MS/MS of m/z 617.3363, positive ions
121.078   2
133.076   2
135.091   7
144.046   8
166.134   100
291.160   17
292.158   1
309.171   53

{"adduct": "[2M+H]+", "formula": "C18H20N4O", "fragments": "309.171 C18H21N4O+; 291.160 C18H19N4+; 166.134 C9H16N3+", "groups": "amide; benzene ring; indole; imidazole", "smiles": "n12ccnc1CC(CN(C)C(=O)c1cc3ccccc3[nH]1)CC2", "instrument": "Bruker timsTOF Pro 2", "collision_energy": "60 eV", "ccs": "230.2"}
